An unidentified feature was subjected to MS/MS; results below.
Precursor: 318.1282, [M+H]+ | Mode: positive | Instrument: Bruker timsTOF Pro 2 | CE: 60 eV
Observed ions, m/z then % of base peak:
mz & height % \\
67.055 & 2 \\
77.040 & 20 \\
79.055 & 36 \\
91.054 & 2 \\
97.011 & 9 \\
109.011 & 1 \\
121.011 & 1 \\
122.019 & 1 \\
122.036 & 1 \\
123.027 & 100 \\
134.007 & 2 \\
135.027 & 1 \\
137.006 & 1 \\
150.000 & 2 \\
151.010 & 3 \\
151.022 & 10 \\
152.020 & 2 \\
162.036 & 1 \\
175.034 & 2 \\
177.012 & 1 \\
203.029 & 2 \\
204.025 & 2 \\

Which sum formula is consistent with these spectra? C16H19N3O2S. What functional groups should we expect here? amide; thiophene; pyrazole. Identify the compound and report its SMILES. O=C(Nc1cnn(CC2CCCO2)c1)c1sccc1C1CC1. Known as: 3-cyclopropyl-N-{1-[(oxolan-2-yl)methyl]-1H-pyrazol-4-yl}thiophene-2-carboxamide.
